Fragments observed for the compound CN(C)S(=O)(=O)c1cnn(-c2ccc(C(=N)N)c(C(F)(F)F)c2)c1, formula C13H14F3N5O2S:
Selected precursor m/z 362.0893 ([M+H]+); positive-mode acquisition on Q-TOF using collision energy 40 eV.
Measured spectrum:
Strong (over 30%): m/z 234.0713	254.0777
Medium (5 to 30%): m/z 187.0548	188.0561	207.0608	322.0775 [C13H13FN5O2S+]	325.0567 [C13H11F2N4O2S+]	342.0837 [C13H14F2N5O2S+]	345.0632 [C13H12F3N4O2S+]	362.0894 [C13H15F3N5O2S+]
Collision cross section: 190.1
